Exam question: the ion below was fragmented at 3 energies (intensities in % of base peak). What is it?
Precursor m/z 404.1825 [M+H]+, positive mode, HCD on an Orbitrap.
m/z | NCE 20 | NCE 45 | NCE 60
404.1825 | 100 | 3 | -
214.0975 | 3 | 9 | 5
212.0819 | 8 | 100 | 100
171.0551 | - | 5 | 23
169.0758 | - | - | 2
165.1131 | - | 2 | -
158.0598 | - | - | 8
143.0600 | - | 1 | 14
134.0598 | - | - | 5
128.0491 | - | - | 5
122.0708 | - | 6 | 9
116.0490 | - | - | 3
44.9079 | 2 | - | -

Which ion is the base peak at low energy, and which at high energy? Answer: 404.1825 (C21H22N7O2+) and 212.0819 (C12H10N3O+), respectively.
1. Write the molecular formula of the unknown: C21H21N7O2
2. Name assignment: 2-[6-(5-METHYL-1,3,4-OXADIAZOL-2-YL)-1H-INDOL-1-YL]-1-[4-(PYRIMIDIN-2-YL)PIPERAZIN-1-YL]ETHAN-1-ONE
3. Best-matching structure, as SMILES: Cc1nnc(-c2ccc3ccn(CC(=O)N4CCN(c5ncccn5)CC4)c3c2)o1
